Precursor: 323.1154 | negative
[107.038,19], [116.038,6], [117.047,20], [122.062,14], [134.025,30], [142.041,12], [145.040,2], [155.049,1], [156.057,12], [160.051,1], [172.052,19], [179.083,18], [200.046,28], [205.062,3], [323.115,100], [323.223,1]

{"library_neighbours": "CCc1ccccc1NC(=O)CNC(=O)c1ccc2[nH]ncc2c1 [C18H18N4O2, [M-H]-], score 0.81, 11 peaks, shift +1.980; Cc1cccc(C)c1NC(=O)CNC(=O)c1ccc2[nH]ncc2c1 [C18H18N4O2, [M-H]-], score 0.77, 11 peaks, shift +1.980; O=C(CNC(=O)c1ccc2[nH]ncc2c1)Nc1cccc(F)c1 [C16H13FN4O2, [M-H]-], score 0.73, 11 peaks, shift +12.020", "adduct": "[M-H]-", "candidate_formulas": "C11H21ClF4N2O2 (-0.3 ppm), C17H16N4O3 (+1.3 ppm), C10H21FN6OS2 (+7.5 ppm), C13H22ClFN2O4 (-7.8 ppm); 51 CHNOPSFCl formulas within 10 ppm", "formula": "C17H16N4O3", "groups": "amide, methoxy, benzene ring, pyrazole", "smiles": "COc1cccc(NC(=O)CNC(=O)c2ccc3[nH]ncc3c2)c1", "instrument": "Bruker timsTOF Pro 2", "collision_energy": "stepped 20/40/60 eV", "ccs": "184.6"}
